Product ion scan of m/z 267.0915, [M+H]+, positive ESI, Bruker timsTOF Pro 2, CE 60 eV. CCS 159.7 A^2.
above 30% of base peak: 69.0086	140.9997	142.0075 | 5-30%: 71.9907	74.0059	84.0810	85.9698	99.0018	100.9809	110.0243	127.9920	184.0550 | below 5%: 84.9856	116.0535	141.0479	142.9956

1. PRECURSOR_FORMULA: C11H15N4O2S+
2. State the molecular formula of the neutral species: C11H14N4O2S
3. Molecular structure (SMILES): Cc1cc(C(=O)Nc2nnc(CC(C)C)s2)no1
